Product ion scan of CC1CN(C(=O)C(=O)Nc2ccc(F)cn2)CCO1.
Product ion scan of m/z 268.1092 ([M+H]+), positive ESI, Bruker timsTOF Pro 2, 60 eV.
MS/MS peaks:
**above 30% of base peak** 96.0249
**5-30%** 76.0187 139.0308
**below 5%** 75.0108
CCS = 160.4
